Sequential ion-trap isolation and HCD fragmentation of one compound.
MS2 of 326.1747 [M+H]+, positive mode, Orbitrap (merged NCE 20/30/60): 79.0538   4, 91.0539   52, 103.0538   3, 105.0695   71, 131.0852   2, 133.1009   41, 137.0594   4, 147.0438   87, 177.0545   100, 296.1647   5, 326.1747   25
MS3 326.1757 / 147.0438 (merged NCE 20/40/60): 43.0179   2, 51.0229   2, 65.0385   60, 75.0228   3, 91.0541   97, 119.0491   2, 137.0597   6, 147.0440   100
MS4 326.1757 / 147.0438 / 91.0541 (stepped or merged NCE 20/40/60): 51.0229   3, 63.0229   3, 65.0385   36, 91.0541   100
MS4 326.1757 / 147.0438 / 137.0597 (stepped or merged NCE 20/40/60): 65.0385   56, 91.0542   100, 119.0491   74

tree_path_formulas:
C20H24NO3+, minus C11H17NO gives C9H7O2+, minus C2O2 gives C7H7+
Formula: C20H23NO3
Smiles: CCc1ccc(CCNC(=O)c2ccc(C3(O)COC3)cc2)cc1
